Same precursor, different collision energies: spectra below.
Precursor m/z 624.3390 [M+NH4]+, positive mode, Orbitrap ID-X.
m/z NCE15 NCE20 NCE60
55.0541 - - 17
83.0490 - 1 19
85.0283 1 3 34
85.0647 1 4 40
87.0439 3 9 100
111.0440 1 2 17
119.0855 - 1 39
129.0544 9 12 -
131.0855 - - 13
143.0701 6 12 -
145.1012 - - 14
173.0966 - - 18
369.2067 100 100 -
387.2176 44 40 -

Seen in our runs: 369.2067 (C23H29O4+) tops the low-energy scan, 87.0439 (C4H7O2+) tops the high-energy scan.
Which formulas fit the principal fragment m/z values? 387.2176 C23H31O5+, 369.2067 C23H29O4+, 173.0966 C12H13O+, 145.1012 C11H13+, 143.0701 C7H11O3+, 131.0855 C10H11+, 129.0544 C6H9O3+, 119.0855 C9H11+
Chemical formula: C32H46O11
Q: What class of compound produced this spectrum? Steroids and steroid derivatives / Steroidal glycosides
Structure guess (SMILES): C12CCC3(C)C(C4=CC(=O)OC4)CCC3(O)C1(O)CC(OC(C)=O)C1=CC(OC3OC(C)C(O)C(OC)C3O)CCC12C
